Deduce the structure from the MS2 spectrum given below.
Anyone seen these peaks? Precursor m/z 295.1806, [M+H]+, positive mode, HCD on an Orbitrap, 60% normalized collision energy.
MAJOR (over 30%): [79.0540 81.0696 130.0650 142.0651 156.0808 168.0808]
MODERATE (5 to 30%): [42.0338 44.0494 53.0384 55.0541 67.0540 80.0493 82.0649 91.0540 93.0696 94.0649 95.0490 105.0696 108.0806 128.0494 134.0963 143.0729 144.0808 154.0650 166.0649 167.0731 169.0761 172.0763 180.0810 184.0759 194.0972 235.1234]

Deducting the [M+H]+ adduct from the precursor gives 295.1806 - 1.0073 = 294.1733 Da.
Formula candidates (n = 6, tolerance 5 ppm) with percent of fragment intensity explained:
C19H22N2O +0.4 ppm, 100%
C9H20F2N8O +1.7 ppm, 86%
C16H23FN2O2 -3.5 ppm, 69%
C14H22F4N2 +4.8 ppm, 51%
Fragment-based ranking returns C19H22N2O; error = +0.4 ppm, RDBE = 10.
Which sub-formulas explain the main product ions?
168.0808 C12H10N+, loss of C7H13NO
156.0808 C11H10N+, loss of C8H13NO
154.0650 C11H8N+, loss of C8H15NO
142.0651 C10H8N+, loss of C9H15NO
130.0650 C9H8N+, loss of C10H15NO
82.0649 C5H8N+, loss of C14H15NO
81.0696 C6H9+, loss of C13H14N2O
79.0540 C6H7+, loss of C13H16N2O
67.0540 C5H7+, loss of C14H16N2O
Pieces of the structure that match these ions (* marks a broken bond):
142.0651 *C(*)c1ccnc2ccccc12
130.0650 *c1ccnc2ccccc12
Which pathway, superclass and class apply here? Alkaloids > Tryptophan alkaloids
Documented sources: Cinchona calisaya, Cinchona pubescens, among others
These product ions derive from C=CC1CN2CCC1CC2C(O)c1ccnc2ccccc12, molecular formula C19H22N2O.
